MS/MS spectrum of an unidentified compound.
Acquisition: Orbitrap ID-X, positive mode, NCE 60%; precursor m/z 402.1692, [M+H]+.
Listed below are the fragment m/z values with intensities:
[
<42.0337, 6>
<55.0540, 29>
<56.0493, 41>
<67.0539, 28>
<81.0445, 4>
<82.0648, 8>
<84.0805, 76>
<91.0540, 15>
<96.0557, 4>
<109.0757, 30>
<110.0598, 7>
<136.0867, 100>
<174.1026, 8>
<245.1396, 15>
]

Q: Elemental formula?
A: C20H24ClN5O2
Q: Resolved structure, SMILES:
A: COc1ccc(Cl)cc1NC(=O)N1CCC(N(c2ccncn2)C2CC2)CC1
